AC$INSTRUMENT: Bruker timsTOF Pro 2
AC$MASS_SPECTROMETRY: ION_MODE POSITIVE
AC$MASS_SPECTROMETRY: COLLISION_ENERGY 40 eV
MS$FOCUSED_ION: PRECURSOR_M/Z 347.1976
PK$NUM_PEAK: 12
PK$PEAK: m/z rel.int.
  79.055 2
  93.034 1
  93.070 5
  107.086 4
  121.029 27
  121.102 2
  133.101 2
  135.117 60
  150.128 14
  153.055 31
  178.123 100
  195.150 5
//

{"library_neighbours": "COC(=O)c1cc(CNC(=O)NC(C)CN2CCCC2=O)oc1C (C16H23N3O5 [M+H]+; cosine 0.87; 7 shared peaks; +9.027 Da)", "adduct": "[M+H]+", "formula": "C19H26N2O4", "precursor_ion": "C19H27N2O4+", "fragments": "178.123 C11H16NO+; 153.055 C8H9O3+; 150.128 C10H16N+; 135.117 C10H15+; 121.029 C7H5O2+", "smiles": "C1C2CC3CC1CC(C2)N(C(=O)NCc1cc(C(=O)OC)c(C)o1)C3"}
